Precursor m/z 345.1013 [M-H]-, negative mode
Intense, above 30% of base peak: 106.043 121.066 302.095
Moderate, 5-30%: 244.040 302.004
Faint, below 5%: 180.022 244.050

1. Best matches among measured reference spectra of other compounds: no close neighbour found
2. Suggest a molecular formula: C18H19ClN2O3
3. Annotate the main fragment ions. 302.095 C17H17ClNO2-, 180.022 C9H7ClNO-, 121.066 C8H9O-
4. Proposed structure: COc1cccc(CC(=O)NC(C)(C(N)=O)c2cccc(Cl)c2)c1
5. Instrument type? Bruker timsTOF Pro 2
6. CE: stepped 20/40/60 eV
7. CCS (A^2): 189.3
